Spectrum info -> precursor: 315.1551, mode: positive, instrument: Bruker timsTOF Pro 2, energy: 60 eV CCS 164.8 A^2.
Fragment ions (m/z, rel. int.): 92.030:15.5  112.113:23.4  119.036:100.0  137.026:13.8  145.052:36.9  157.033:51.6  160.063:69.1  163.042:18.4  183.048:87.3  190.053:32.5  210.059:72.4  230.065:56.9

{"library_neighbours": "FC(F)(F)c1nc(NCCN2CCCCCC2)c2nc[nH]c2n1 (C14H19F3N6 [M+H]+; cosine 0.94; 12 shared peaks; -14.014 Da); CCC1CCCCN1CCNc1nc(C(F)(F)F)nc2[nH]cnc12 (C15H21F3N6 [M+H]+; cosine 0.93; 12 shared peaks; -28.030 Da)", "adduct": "[M+H]+", "neutral_mass": "314.1467", "formula": "C13H17F3N6", "precursor_ion": "C13H18F3N6+", "fragments": "210.059 C8H6F2N5+; 183.048 C7H5F2N4+; 119.036 C5H3N4+", "name": "N-[2-(piperidin-1-yl)ethyl]-2-(trifluoromethyl)-9H-purin-6-amine", "smiles": "c1nc2c(NCCN3CCCCC3)nc(C(F)(F)F)nc2[nH]1"}
